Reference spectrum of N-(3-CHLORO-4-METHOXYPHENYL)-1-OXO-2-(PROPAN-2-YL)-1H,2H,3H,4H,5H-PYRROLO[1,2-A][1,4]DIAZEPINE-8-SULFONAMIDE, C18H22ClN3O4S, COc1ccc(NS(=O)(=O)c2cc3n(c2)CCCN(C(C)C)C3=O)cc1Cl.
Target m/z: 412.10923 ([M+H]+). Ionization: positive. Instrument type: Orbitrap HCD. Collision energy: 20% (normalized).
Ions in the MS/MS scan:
412.10986 : 100
156.02113 : 21
157.02896 : 11
370.06250 : 6
193.13385 : 5
213.03323 : 4
255.08009 : 4
306.10120 : 3
150.09143 : 3
